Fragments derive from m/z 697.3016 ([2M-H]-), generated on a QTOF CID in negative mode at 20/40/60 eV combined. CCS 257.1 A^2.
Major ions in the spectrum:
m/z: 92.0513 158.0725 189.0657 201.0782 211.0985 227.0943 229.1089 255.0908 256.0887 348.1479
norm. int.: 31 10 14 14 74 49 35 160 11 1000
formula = C19H19N5O2
groups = amide; benzene ring
smiles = Cc1nc(-c2cccc(C(=O)NC(C)C(=O)Nc3ccccc3)c2)n[nH]1
name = 2-{[3-(5-methyl-1H-1,2,4-triazol-3-yl)phenyl]formamido}-N-phenylpropanamide
